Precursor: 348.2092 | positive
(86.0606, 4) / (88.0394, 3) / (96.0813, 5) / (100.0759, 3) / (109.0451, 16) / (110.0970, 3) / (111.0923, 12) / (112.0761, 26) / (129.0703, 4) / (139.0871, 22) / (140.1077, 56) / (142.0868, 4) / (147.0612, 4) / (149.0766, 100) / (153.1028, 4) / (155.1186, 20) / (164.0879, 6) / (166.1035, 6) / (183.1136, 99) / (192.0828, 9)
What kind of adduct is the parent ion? [M+H]+
neutral_monoisotopic_mass: 347.2009
Neutral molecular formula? C19H26FN3O2
Formula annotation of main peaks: 183.1136 C9H15N2O2+; 149.0766 C10H10F+; 140.1077 C8H14NO+
What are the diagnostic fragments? 109.0451 = fluorobenzyl
Present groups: tertiary amine; urea; benzene ring; morpholine; pyrrolidine; aryl fluoride
Identify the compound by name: 2-(3-fluorophenyl)-N-{[1-(morpholin-4-yl)cyclopropyl]methyl}pyrrolidine-1-carboxamide
Elucidated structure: c1c(F)cccc1C1CCCN1C(=O)NCC1(N2CCOCC2)CC1
Which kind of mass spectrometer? Bruker timsTOF Pro 2
Which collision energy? 40 eV
CCS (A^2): 179.7
